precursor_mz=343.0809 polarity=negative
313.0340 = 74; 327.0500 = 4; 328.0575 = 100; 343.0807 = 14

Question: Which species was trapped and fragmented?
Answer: [M-H]-
Question: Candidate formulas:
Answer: C13H17ClN4O5 (-1.7 ppm), C13H18FN4O2PS (+2.8 ppm), C18H16O7 (-4.1 ppm), C14H21ClN4S2 (-4.2 ppm); 51 CHNOPSFCl formulas within 5 ppm
Question: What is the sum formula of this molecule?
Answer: C18H16O7
Question: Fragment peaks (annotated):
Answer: 328.0575 C17H12O7-; 327.0500 C17H11O7-; 313.0340 C16H9O7-
Question: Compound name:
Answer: Eupatilin
Question: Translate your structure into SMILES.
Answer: COc1ccc(-c2cc(=O)c3c(O)c(OC)c(O)cc3o2)cc1OC
Question: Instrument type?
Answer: Orbitrap ID-X
Question: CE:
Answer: 30% (normalized)
